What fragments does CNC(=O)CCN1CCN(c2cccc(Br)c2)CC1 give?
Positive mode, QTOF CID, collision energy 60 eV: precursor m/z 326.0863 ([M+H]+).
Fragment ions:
(70.0651 | 15);(116.0614 | 2);(118.0655 | 5);(130.0653 | 23);(154.9493 | 71);(168.9647 | 4);(181.9604 | 100);(182.9557 | 13);(183.9766 | 6);(208.9731 | 3);(209.9917 | 28);(222.9892 | 8);(238.0102 | 16)
Collision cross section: 173.7
